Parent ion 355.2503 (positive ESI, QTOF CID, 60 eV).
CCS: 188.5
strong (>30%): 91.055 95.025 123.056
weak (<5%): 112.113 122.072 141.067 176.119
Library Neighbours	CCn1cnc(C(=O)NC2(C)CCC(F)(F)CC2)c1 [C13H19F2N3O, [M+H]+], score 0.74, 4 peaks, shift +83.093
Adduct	[M+H]+
Formula	C21H30N4O
Precursor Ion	C21H31N4O+
Smiles	CCn1cnc(C(=O)N2CC(C)(C)N(Cc3ccccc3)CC2(C)C)c1
